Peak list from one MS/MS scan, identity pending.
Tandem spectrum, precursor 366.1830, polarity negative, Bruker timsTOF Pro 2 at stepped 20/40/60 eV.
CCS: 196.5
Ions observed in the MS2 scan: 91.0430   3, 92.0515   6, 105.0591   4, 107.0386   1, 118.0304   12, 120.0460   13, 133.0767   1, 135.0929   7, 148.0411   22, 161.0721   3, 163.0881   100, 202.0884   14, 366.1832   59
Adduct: [M-H]-
Formula: C21H25N3O3
Smiles: CCC1CN(CC(=O)Nc2cccc(C(=O)N(C)C)c2)c2ccccc2O1
